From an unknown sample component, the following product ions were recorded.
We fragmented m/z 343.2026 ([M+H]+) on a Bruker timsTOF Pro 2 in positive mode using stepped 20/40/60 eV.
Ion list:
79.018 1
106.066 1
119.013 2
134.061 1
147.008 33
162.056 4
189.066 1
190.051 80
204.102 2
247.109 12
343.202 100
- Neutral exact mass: 342.1943
- Can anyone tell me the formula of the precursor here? C20H27N2O3+
- Which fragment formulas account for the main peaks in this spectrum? 247.109 C13H15N2O3+; 190.051 C10H8NO3+; 162.056 C9H8NO2+; 147.008 C8H3O3+
- Calculated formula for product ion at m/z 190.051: C10H8NO3+
- Which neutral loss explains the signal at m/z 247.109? C7H12
- Chemical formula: C20H26N2O3
- Rings/DBs: 9
- Functional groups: amide; lactam; benzene ring
- Elucidated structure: C1CCCCC1CN(CC=C)C(=O)c1ccc2c(c1)C(=O)NCCO2
